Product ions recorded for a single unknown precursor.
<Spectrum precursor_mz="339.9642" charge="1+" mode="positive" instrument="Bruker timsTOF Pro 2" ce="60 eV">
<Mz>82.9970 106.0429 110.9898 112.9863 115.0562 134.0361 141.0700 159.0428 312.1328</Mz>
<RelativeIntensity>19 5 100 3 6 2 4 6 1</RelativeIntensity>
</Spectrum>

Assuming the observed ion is [M+H]+, M is 339.9642 - 1.0073 = 338.9569 Da.
The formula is C13H10BrNO3S (+1.3 ppm, RDBE 9).
Annotated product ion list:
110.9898 C5H3OS+, loss of C8H8BrNO2
106.0429 C7H6O+, loss of C6H5BrNO2S
Pretty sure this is c1cscc1C(=O)NC(C(=O)O)c1ccc(Br)cc1 - formula checks out as C13H10BrNO3S.
